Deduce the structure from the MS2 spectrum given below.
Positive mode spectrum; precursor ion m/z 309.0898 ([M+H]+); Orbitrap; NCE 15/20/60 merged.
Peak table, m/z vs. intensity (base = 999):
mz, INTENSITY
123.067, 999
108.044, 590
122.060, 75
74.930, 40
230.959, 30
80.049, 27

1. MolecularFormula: C14H16N2O4S
2. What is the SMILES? COc1ccc(NS(=O)(=O)c2cc(N)ccc2OC)cc1
